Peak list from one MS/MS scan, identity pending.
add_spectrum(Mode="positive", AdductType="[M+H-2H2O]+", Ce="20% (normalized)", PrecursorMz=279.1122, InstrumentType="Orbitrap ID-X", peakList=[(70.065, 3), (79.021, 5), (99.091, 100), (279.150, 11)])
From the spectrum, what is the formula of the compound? C17H18N2O4. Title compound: methyl 4-{[(1,3-dioxo-1,3,3a,4,7,7a-hexahydro-2H-isoindol-2-yl)methyl]amino}benzoate. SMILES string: C1=CCC2C(=O)N(CNc3ccc(C(=O)OC)cc3)C(=O)C2C1.
